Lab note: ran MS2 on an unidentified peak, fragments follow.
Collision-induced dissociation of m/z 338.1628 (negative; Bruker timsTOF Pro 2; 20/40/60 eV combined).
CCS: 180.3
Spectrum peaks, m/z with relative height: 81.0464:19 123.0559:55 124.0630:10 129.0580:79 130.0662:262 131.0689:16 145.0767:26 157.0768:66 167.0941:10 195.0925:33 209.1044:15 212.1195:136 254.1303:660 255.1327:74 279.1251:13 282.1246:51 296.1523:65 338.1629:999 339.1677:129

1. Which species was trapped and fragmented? [M-H]-
2. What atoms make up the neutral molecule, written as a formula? C18H21N5O2
3. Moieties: amide; tertiary amine; benzene ring; indole; pyrrolidine
4. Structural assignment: CC(=O)NC1(c2nc(C)no2)CCN(Cc2cccc3cc[nH]c23)C1
